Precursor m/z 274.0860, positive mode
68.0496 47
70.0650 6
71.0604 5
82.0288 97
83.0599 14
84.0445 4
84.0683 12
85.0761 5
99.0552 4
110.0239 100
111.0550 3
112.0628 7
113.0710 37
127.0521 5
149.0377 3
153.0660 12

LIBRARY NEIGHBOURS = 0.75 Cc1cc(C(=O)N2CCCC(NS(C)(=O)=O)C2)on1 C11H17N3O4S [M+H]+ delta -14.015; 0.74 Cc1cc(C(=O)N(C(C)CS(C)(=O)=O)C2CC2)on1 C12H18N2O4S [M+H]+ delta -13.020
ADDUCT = [M+H]+
FORMULA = C10H15N3O4S
PRECURSOR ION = C10H16N3O4S+
FRAGMENTS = 110.0239 C5H4NO2+, 82.0288 C4H4NO+, 68.0496 C4H6N+
GROUPS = amide; sulfonamide; piperazine
SMILES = Cc1cc(C(=O)N2CCN(S(C)(=O)=O)CC2)on1
INSTRUMENT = Bruker timsTOF Pro 2
COLLISION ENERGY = 40 eV
CCS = 155.5
